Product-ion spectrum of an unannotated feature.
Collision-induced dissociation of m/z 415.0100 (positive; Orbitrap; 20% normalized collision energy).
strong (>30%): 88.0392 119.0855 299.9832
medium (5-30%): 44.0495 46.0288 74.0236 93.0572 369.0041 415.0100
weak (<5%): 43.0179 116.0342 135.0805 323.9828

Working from [M+H]+: M = 415.0100 - 1.0073 = 414.0027 Da.
Allowing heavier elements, C16H13BrF2N2O4 fits at +0.1 ppm (RDBE 10).
Main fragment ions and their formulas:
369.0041 C15H12BrF2N2O2+, loss of formic acid (or H2O + CO) (CH2O2)
299.9832 C12H9BrF2NO+, loss of C4H5NO3
116.0342 C4H6NO3+, loss of C12H8BrF2NO
93.0572 C6H7N+, loss of C10H7BrF2NO4
88.0392 C3H6NO2+, loss of C13H8BrF2NO2
74.0236 C2H4NO2+, loss of C14H10BrF2NO2
46.0288 CH4NO+, loss of C15H10BrF2NO3
44.0495 C2H6N+, loss of C14H8BrF2NO4
Portions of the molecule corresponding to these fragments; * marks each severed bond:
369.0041 *C(N)CC(=O)Nc1ccc(Oc2cc(F)c(F)cc2Br)cc1
299.9832 *Nc1ccc(Oc2cc(F)c(F)cc2Br)cc1
116.0342 *C(=O)CC(N)C(=O)O
93.0572 *Nc1ccc(*)cc1
The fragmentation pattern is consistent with NC(CC(=O)Nc1ccc(Oc2cc(F)c(F)cc2Br)cc1)C(=O)O, formula C16H13BrF2N2O4.
